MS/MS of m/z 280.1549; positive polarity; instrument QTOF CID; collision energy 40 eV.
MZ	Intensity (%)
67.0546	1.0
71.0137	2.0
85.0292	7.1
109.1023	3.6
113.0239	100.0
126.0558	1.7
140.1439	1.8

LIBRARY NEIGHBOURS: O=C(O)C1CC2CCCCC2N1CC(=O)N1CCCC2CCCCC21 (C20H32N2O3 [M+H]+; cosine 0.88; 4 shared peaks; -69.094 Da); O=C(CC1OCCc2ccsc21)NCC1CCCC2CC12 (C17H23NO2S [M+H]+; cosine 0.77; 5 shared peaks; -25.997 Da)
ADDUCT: [M+H-NH3]+
FORMULA: C15H24N2O4
PRECURSOR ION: C15H22NO4+
FRAGMENTS: 113.0239 C5H5O3+, 109.1023 C8H13+, 85.0292 C4H5O2+
GROUPS: carboxylic acid, amide
NAME: 2-[(carbamoylmethyl)(2-cyclohexylethyl)carbamoyl]cyclopropane-1-carboxylic acid
SMILES: NC(=O)CN(CCC1CCCCC1)C(=O)C1CC1C(=O)O
